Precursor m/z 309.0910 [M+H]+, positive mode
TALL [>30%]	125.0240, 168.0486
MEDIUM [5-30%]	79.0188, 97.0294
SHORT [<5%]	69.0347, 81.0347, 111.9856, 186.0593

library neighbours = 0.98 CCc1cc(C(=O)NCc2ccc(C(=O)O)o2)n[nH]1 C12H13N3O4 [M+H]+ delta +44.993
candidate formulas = C11H17FN2O5S (-1.6 ppm), C14H16N2O4S (+2.1 ppm), C15H12N6S (-2.2 ppm), C9H17ClN6O2S (+4.9 ppm); 62 CHNOPSFCl formulas within 10 ppm
formula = C14H16N2O4S
name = 5-{[(2-tert-butyl-1,3-thiazol-4-yl)formamido]methyl}furan-2-carboxylic acid
smiles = CC(C)(C)c1nc(C(=O)NCc2ccc(C(=O)O)o2)cs1
instrument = Bruker timsTOF Pro 2
collision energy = 40 eV
ccs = 169.3
